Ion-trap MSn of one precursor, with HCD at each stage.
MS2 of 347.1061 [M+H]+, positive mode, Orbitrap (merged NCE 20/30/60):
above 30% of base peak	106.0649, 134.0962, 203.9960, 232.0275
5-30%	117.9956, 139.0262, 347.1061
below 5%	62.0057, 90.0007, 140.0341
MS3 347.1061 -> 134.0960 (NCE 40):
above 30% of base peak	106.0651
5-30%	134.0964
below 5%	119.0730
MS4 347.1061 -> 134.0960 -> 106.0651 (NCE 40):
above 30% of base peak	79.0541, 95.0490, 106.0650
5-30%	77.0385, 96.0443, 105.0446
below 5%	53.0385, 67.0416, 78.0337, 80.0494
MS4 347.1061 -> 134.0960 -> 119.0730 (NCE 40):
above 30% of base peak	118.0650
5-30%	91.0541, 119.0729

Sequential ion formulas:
C17H19N2O4S+ -(C8H7NO4S)-> C9H12N+ -(C2H4)-> C7H8N+
C17H19N2O4S+ -(C8H7NO4S)-> C9H12N+ -(CH3)-> C8H9N+
{"formula": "C17H18N2O4S", "smiles": "CCS(=O)(=O)c1c[nH]c(=O)c(C(=O)N2CCCc3ccccc32)c1"}
